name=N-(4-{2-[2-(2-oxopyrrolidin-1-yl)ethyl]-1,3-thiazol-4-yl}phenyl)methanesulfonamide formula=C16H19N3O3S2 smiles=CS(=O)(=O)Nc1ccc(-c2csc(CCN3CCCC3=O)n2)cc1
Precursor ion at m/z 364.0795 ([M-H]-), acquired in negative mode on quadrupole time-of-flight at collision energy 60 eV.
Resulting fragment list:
strong (>30%): 173.018 [C9H5N2S-] 148.022 [C8H6NS-] 147.014 [C8H5NS-] 141.046
medium (5-30%): 284.086 [C15H14N3OS-] 195.023 188.041 187.034 [C10H7N2S-] 186.025 172.010 146.007 117.045
weak (<5%): 286.103 [C15H16N3OS-] 266.018 [C11H10N2O2S2-] 90.035 [C6H4N-] 76.969 [CHO2S-]
CCS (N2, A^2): 195.3
